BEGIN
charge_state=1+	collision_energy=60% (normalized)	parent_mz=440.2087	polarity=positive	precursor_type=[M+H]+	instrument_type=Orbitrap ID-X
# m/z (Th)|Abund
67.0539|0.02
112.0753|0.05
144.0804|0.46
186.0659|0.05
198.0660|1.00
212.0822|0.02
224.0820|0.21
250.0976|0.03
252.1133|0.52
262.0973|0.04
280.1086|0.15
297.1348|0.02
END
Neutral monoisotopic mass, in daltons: 439.2008. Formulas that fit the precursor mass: C26H25N5O2 (+1.4 ppm), C18H35ClFN5S2 (+1.8 ppm), C19H35Cl2N3O4 (+2.2 ppm), C18H35ClN3O5P (+2.6 ppm); 63 CHNOPSFCl formulas within 5 ppm. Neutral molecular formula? C26H25N5O2. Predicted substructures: amide, benzene ring, indole, piperidine, furan, pyrimidine. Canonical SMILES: O=C(NCCc1c[nH]c2ccccc12)C1CCN(c2ncnc3c2oc2ccccc23)CC1.
